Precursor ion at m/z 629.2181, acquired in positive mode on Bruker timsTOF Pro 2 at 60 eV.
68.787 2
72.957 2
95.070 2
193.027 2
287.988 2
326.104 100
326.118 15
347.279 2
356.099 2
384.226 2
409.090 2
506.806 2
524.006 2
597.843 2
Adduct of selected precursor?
[2M+Na]+
Neutral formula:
C16H18ClN3O
Q: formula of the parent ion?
C32H36Cl2N6NaO2+
Best-matching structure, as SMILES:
O=C(Cc1ccn[nH]1)NCC1(c2ccccc2Cl)CCC1
